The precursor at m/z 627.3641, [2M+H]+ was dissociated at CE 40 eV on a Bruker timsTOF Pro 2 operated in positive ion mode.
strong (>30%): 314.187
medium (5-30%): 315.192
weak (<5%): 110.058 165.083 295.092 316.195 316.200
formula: C18H23N3O2
fragments: 314.187 C18H24N3O2+
smiles: COc1ccc(CNC(=O)NC(c2ccccc2)C(C)C)cn1
